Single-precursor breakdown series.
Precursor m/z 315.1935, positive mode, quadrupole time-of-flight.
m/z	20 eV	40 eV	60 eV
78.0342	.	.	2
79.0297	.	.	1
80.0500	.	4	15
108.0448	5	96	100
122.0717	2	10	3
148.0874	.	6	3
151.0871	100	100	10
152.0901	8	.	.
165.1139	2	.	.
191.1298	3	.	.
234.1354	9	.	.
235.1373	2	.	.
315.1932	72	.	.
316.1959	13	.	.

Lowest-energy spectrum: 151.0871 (C8H11N2O+) on top. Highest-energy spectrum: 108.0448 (C6H6NO+) on top.
1. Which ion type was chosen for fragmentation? [M+H]+
2. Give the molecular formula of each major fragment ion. 151.0871 C8H11N2O+; 122.0717 C6H8N3+; 108.0448 C6H6NO+; 80.0500 C5H6N+
3. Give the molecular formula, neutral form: C16H22N6O
4. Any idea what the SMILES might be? n1cccnc1N1CCN(CCNC(=O)c2cccn2C)CC1
